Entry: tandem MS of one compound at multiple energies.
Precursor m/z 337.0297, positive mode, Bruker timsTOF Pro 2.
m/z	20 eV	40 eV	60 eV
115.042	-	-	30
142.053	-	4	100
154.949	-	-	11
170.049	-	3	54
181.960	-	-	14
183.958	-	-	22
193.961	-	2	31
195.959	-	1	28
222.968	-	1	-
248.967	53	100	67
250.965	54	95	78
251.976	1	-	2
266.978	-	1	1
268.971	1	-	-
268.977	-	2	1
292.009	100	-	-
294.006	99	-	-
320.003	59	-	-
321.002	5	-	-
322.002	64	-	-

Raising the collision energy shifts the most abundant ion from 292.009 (C12H11BrN3O+) to 142.053 (C9H6N2+).
1. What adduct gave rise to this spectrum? [M+H]+
2. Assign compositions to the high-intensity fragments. 320.003 C13H11BrN3O2+, 292.009 C12H11BrN3O+, 248.967 C10H6BrN2O+, 170.049 C10H6N2O+, 154.949 C6H4Br+, 142.053 C9H6N2+
3. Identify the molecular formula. C13H13BrN4O2
4. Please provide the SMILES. CN(CC(N)=O)C(=O)c1cn(-c2ccc(Br)cc2)cn1
